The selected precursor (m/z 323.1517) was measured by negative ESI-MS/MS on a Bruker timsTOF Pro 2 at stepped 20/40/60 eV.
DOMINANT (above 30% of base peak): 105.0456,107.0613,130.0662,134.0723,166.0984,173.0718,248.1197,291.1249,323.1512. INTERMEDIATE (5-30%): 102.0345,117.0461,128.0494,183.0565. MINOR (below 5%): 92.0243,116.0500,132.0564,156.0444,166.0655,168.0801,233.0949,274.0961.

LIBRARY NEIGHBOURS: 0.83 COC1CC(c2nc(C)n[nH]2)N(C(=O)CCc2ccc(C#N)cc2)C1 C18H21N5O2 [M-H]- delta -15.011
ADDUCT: [M-H]-
NEUTRAL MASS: 324.1586
FORMULA: C18H20N4O2
FRAGMENTS: 291.1249 C17H15N4O-, 248.1197 C16H14N3-, 173.0718 C10H9N2O-, 166.0984 C8H12N3O-, 134.0723 C7H8N3-, 130.0662 C9H8N-, 107.0613 C6H7N2-, 105.0456 C6H5N2-
NEUTRAL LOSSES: CH4O (methanol) to 291.1249
SMILES: COC1CC(c2ncc[nH]2)N(C(=O)CCc2ccc(C#N)cc2)C1
NAME: 4-{3-[(2S,4R)-2-(1H-imidazol-2-yl)-4-methoxypyrrolidin-1-yl]-3-oxopropyl}benzonitrile
